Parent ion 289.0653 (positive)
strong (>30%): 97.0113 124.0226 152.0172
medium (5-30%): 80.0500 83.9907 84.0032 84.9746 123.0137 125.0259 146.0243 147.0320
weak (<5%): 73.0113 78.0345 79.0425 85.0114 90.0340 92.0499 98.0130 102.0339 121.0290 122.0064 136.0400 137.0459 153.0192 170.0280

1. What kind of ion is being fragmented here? [M+H]+
2. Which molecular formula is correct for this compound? C14H12N2O3S
3. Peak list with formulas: 152.0172 C7H6NOS+; 124.0226 C6H6NS+; 80.0500 C5H6N+
4. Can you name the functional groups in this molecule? amide; benzene ring; thiazole
5. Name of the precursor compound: N-(1,3-dioxaindan-5-yl)-2-cyclopropyl-1,3-thiazole-4-carboxamide
6. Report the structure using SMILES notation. O=C(Nc1ccc2c(c1)OCO2)c1csc(C2CC2)n1
7. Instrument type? Bruker timsTOF Pro 2
8. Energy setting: 60 eV
9. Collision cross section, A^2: 166.1
